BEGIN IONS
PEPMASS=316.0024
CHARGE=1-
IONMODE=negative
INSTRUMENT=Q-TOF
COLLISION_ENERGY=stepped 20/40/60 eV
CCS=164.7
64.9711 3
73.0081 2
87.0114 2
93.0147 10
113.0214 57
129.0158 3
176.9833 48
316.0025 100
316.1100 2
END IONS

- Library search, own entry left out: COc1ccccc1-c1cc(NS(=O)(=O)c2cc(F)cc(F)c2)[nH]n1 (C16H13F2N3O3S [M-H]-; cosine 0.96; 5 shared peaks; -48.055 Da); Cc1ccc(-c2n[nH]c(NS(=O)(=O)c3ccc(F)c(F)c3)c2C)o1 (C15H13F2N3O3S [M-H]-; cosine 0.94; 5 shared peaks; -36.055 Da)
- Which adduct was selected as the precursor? [M-H]-
- Formulas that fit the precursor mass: C14H8FN3OS2 (+1.2 ppm), C13H10ClF2NO2S (+2.5 ppm), C8H10F2NO8P (-4.8 ppm), C15H9FNO2PS (+6.7 ppm); 75 CHNOPSFCl formulas within 10 ppm
- Write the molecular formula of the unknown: C13H10ClF2NO2S
- Structure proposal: O=S(=O)(NCc1ccccc1Cl)c1ccc(F)c(F)c1
